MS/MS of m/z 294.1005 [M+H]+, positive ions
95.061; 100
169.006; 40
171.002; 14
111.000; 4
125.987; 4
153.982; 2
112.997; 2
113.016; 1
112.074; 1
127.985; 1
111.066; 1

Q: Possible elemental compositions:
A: C14H16ClN3O2 (+0.4 ppm), C12H12FN5O3 (+2.8 ppm), C12H12F5N3 (-6.5 ppm), C12H15ClF3N3 (+8.7 ppm); 37 CHNOPSFCl formulas within 10 ppm
Q: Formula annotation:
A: C14H16ClN3O2
Q: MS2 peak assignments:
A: 169.006 C8H6ClO2+, 111.000 C6H4Cl+, 95.061 C5H7N2+
Q: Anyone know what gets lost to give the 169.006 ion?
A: C6H11N3
Q: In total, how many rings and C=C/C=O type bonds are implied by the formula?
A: 8
Q: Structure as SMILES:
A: Cn1cc(CN(C)C(=O)c2cc(Cl)ccc2OC)cn1
Q: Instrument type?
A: Bruker timsTOF Pro 2
Q: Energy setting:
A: 40 eV
Q: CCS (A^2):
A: 166.3
